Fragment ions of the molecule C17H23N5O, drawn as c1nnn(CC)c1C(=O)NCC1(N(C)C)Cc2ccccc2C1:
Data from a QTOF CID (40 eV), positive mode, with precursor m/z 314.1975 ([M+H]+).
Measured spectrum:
• (160.113,4)
• (153.078,4)
• (129.071,100)
• (128.063,13)
• (127.055,5)
• (124.051,11)
• (96.056,4)
